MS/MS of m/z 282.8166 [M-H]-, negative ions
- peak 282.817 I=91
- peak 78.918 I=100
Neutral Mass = 283.8239
Formula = C6H3Br2ClO
Smiles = Oc1c(Cl)cc(Br)cc1Br
Name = 2,4-Dibromo-6-chlorophenol
Instrument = Orbitrap ID-X
Collision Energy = stepped or merged NCE 20/45/60
